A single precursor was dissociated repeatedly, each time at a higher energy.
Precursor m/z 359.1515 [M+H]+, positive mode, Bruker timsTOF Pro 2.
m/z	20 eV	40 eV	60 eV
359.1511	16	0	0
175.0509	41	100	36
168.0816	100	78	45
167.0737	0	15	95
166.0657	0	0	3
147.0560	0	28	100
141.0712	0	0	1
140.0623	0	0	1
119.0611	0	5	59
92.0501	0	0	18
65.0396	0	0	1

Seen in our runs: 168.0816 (C12H10N+) tops the low-energy scan, 147.0560 (C8H7N2O+) tops the high-energy scan.
{"fragments": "175.0509 C9H7N2O2+; 168.0816 C12H10N+; 167.0737 C12H9N+; 147.0560 C8H7N2O+; 119.0611 C7H7N2+; 92.0501 C6H6N+", "formula": "C21H18N4O2", "smiles": "Cn1c(=O)[nH]c2cc(C(=O)NC(c3ccccc3)c3ccccn3)ccc21", "name": "1-methyl-2-oxo-N-[phenyl(pyridin-2-yl)methyl]-2,3-dihydro-1H-1,3-benzodiazole-5-carboxamide"}
